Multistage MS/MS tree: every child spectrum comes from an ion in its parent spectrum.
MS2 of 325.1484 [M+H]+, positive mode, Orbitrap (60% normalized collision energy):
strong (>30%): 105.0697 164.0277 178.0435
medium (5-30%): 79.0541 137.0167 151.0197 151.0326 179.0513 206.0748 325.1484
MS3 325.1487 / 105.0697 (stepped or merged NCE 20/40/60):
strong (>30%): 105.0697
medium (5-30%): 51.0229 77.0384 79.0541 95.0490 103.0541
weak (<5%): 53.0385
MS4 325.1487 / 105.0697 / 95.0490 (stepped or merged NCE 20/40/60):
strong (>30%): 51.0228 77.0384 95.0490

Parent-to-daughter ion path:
C18H21N4S+, minus C10H12N4S gives C8H9+
- State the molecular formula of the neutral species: C18H20N4S
- Assigned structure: c1ccc(CCN2CCN(c3nc4cnccc4s3)CC2)cc1
